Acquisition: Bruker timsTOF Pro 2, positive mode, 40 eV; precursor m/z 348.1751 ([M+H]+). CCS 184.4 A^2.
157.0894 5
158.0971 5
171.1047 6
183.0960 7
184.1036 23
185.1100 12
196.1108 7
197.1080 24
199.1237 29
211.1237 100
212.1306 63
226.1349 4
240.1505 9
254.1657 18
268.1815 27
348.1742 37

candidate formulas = C15H26FN3O3S (-0.2 ppm), C18H25N3O2S (+3.1 ppm), C15H21N7O3 (-8.0 ppm), C23H25NS (-8.5 ppm); 48 CHNOPSFCl formulas within 10 ppm
formula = C18H25N3O2S
fragments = 268.1815 C17H22N3+; 212.1306 C14H16N2+; 211.1237 C14H15N2+; 199.1237 C13H15N2+; 197.1080 C13H13N2+
smiles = Cc1cnc2c(C)cccc2c1N1CCC(N(C)S(C)(=O)=O)CC1
